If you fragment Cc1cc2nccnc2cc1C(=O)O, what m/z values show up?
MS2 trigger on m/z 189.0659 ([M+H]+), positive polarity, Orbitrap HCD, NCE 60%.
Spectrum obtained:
strong (>30%): 91.0539 116.0491 143.0601
medium (5-30%): 65.0383 89.0382 109.0645 118.0648 134.0597 142.0523 144.0679 145.0757 161.0707
